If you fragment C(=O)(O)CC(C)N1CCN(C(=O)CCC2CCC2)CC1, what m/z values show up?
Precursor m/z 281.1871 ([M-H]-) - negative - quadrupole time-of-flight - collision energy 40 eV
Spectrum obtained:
# > 30 %
109.066 [C7H9O-]	140.108 [C8H14NO-]
# 5–30 %
126.092 [C7H12NO-]	193.134 [C11H17N2O-]	195.150 [C11H19N2O-]
# ≤ 5 %
152.109 [C9H14NO-]
